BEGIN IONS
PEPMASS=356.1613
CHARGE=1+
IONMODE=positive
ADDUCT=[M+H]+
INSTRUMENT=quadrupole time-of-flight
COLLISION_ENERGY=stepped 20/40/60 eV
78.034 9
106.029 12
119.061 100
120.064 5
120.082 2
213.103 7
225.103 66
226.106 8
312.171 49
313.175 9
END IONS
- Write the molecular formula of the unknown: C19H21N3O4
- SMILES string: CN(C(=O)c1ccncc1)c1ccc(CNC(=O)C(C)(C)C(=O)O)cc1
